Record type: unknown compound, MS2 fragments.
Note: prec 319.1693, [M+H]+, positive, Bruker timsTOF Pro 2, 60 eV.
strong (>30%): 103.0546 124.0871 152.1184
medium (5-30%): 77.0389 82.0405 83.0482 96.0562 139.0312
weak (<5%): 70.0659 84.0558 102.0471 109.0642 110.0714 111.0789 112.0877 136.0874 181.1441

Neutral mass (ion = [M+H]+): 319.1693 - 1.0073 = 318.1620 Da.
Elemental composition C17H23ClN4 (+2.8 ppm, RDBE 8), picked from 33 formulas within 10 ppm.
Product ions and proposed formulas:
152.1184 C8H14N3+, loss of C9H10ClN
124.0871 C6H10N3+, loss of C11H14ClN
103.0546 C8H7+, loss of C9H17ClN4
82.0405 C3H4N3+, loss of C14H20ClN
77.0389 C6H5+, loss of C11H19ClN4; phenyl
Final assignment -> 1-[1-(3-chlorophenyl)ethyl]-3-(4-ethyl-4H-1,2,4-triazol-3-yl)piperidine, C17H23ClN4, C(C)n1cnnc1C1CCCN(C(C)c2cccc(Cl)c2)C1
